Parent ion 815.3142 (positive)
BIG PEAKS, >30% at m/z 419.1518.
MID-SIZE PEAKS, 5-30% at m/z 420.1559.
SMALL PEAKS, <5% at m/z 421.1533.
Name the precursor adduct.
[2M+Na]+
Give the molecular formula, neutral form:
C21H24N4O2S
Calc. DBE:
12
MS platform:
Bruker timsTOF Pro 2
Collision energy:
40 eV
Collision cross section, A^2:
268.8
